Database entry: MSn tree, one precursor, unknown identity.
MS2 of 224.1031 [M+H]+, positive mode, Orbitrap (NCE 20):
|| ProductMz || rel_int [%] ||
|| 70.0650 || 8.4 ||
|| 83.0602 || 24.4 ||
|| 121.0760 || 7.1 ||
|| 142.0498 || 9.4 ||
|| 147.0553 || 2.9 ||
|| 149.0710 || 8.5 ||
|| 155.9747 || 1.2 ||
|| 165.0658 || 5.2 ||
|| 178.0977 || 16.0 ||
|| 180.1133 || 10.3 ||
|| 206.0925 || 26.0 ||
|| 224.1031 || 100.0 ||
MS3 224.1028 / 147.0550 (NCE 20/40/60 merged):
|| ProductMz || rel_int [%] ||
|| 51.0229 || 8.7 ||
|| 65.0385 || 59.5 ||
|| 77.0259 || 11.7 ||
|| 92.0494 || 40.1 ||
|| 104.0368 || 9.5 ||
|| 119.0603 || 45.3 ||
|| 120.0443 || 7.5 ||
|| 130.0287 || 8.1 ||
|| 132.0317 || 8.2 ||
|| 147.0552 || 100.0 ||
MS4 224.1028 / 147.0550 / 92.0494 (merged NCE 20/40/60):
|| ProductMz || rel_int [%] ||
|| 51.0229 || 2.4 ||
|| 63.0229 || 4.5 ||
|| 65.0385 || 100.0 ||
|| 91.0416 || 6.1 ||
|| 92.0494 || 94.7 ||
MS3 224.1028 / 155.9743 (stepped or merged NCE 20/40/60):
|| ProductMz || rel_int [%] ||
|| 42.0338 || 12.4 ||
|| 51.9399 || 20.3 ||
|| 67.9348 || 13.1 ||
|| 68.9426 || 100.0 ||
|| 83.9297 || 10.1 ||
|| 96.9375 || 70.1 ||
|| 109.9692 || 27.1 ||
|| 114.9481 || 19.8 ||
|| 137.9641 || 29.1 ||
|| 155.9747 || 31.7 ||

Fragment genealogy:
C10H14N3O3+, minus C2H7NO2 gives C8H7N2O+, minus C2HNO gives C6H6N+
Question: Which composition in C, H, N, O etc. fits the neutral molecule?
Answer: C10H13N3O3
Question: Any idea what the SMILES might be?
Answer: N1(C)C(=O)CC(C(=O)O)C1c1ccnn1C
